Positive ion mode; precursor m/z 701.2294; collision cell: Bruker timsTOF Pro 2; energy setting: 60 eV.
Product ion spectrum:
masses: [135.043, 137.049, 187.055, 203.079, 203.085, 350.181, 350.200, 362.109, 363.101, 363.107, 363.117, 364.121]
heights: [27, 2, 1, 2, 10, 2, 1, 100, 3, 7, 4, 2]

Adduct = [2M+Na]+
Neutral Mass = 339.1195
Formula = C16H16F3N3O2
Smiles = Cc1ccc2ncc(C(=O)N(CC(F)(F)F)C3CCC3)c(=O)n2c1
